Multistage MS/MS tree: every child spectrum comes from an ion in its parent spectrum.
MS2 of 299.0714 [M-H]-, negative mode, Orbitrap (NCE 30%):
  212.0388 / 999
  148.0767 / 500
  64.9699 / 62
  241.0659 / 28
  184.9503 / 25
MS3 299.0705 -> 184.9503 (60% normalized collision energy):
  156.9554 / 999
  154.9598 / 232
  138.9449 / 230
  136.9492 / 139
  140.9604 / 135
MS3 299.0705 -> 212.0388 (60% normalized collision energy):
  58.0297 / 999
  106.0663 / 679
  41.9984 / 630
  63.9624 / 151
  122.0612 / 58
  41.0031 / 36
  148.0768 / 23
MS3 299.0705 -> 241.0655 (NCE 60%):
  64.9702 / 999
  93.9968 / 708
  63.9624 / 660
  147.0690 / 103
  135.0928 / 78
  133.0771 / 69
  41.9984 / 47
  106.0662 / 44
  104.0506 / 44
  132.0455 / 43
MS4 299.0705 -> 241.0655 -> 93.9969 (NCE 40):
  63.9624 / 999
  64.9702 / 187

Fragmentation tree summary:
C12H15N2O5S- -(C3H5NO2)-> C9H10NO3S-
C12H15N2O5S- -(C2H2O2)-> C10H13N2O3S- -(C9H9NO)-> CH4NO2S-
1. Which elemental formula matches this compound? C12H16N2O5S
2. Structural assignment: CC(=O)Nc1ccc(C)c(S(=O)(=O)N(C)CC(=O)O)c1
